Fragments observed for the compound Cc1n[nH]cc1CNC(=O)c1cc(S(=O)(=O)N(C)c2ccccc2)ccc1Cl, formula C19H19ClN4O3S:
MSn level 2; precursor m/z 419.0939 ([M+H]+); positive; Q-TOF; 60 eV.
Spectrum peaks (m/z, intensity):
Faint (below 5%): 137.9874	79.0551	83.0615	138.9944
Moderate (5-30%): 95.0613	77.0398
Intense (above 30% of base peak): 106.0658	107.0737
